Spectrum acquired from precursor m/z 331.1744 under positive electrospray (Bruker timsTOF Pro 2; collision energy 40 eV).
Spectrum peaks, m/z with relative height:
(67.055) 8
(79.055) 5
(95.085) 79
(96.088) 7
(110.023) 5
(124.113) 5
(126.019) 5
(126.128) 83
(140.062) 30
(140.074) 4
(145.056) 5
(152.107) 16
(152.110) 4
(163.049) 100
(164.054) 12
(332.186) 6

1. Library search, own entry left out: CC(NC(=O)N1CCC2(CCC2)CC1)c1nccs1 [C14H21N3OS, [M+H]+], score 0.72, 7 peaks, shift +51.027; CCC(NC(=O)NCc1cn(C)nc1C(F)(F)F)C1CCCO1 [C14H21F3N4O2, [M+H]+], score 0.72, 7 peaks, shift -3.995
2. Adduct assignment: [M+H-H2O]+
3. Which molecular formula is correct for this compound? C15H23F3N4O2
4. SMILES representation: CN(CC1CCCCC1O)C(=O)NCc1cn(C)nc1C(F)(F)F
